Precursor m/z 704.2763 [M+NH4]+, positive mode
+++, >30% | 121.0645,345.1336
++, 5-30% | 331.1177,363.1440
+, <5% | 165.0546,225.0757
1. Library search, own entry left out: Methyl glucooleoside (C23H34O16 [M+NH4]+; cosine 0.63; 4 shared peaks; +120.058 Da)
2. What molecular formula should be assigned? C31H42O17
3. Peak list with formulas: 363.1440 C19H23O7+, 345.1336 C19H21O6+, 331.1177 C18H19O6+, 165.0546 C9H9O3+, 121.0645 C8H9O+
4. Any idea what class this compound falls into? Lipids and lipid-like molecules > Prenol lipids > Terpene glycosides
5. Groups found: ester; phenol; alcohol; methoxy; glycoside; benzene ring
6. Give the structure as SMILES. C1(O)C(OCC2OC(OC3OC=C(C(=O)OC)C(CC(=O)OCCc4ccc(O)cc4)C3=CC)C(O)C(O)C2O)OC(CO)C(O)C1O
7. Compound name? Excelside b
8. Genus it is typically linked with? Fraxinus
9. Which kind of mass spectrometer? Orbitrap ID-X
10. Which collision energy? NCE 15%
